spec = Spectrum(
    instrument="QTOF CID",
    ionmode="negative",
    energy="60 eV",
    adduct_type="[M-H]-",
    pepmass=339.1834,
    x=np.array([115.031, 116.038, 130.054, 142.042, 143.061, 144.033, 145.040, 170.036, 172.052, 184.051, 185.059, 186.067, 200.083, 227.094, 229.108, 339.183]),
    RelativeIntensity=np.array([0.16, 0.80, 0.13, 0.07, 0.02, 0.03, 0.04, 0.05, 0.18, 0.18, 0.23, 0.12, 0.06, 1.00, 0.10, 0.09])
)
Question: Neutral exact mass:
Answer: 340.1899
Question: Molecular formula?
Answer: C19H24N4O2
Question: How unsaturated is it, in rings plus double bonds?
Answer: 10
Question: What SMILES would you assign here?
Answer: c12cc(C(=O)N3CCN(C(=O)C4CCCCC4)CC3)ccc1[nH]cn2
